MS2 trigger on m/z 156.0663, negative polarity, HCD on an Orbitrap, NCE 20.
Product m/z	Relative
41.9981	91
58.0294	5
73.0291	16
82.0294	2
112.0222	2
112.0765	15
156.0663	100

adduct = [M-H]-
formula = C7H11NO3
smiles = CC(C(=O)O)C1CCC(=O)N1
